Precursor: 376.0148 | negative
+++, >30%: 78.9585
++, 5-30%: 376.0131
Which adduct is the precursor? [M-H]-. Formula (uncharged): C17H13ClNO5P. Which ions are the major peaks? 78.9585 O3P-. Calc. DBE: 12. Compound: Naphthol AS-E phosphate. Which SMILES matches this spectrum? O=C(Nc1ccc(Cl)cc1)c1cc2ccccc2cc1OP(=O)(O)O. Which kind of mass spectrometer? Orbitrap ID-X. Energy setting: 20% (normalized).
